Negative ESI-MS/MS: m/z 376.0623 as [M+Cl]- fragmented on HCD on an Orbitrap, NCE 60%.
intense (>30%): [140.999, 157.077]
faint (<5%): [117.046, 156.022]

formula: C18H16ClN3O2
smiles: COc1ccc(Cl)cc1NC(=O)Nc1cc(C)nc2ccccc12
